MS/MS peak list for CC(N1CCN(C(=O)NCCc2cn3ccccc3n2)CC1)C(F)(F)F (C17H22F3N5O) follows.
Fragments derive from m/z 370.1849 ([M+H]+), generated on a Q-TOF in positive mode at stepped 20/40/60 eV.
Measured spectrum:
strong (>30%): 188.083 [C10H10N3O+]
medium (5-30%): 132.069 145.077 370.186 [C17H23F3N5O+]
CCS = 186.1
